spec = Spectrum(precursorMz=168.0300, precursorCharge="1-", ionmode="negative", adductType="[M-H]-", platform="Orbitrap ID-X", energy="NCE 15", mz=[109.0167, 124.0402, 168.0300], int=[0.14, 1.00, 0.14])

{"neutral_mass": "169.0375", "candidate_formulas": "C5H9F2NOS (-0.1 ppm), C7H7NO4 (-1.4 ppm)", "formula": "C7H7NO4", "fragments": "124.0402 C6H6NO2-, 109.0167 C5H3NO2-", "neutral_losses": "CO2 (carbon dioxide) to 124.0402", "rdbe": "5", "smiles": "COc1cc[nH]c(=O)c1C(=O)O"}
